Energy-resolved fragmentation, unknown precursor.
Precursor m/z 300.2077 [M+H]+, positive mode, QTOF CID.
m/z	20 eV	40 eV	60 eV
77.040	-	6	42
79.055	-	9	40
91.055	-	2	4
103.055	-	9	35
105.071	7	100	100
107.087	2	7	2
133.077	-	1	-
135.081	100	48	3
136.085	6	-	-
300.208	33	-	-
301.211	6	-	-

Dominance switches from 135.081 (C9H11O+) to 105.071 (C8H9+) across the collision energy range.
Main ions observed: 135.081 C9H11O+; 105.071 C8H9+; 103.055 C8H7+; 79.055 C6H7+; 77.040 C6H5+. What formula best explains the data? C18H25N3O. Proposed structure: COc1ccc(C)cc1CN1CCC(c2ccnn2C)CC1.
